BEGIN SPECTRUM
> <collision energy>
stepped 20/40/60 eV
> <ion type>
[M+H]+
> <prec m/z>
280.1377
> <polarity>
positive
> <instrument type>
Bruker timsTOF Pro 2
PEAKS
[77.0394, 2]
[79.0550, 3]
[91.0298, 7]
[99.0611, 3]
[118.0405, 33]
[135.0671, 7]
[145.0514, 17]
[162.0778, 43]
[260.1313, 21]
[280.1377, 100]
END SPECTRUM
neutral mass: 279.1296
precursor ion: C13H16F2N5+
fragments: 260.1313 C13H15FN5+, 162.0778 C7H8N5+, 145.0514 C7H5N4+
neutral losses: FH (hydrogen fluoride) to 260.1313
formula: C13H15F2N5
rdbe: 8
groups: pyridine; pyrimidine
smiles: Nc1ccc2c(NC3CCC(F)(F)CC3)ncnc2n1
name: N4-(4,4-difluorocyclohexyl)pyrido[2,3-d]pyrimidine-4,7-diamine
